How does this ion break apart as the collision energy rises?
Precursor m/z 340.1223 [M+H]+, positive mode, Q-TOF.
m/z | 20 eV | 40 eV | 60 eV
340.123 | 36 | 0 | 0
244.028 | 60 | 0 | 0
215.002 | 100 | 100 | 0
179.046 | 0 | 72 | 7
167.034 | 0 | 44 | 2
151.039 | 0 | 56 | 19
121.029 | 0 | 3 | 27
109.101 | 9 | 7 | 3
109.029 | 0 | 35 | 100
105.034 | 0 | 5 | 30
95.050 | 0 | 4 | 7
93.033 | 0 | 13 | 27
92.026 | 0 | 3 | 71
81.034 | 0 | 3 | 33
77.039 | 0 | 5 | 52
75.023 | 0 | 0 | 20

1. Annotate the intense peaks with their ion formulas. 244.028 C9H10NO5S+, 215.002 C8H7O5S+, 151.039 C8H7O3+, 121.029 C7H5O2+, 105.034 C7H5O+, 93.033 C6H5O+, 92.026 C6H4O+, 77.039 C6H5+
2. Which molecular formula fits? C16H21NO5S
3. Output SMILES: O=C(O)COc1ccc(S(=O)(=O)N2CCC3CCCCC32)cc1
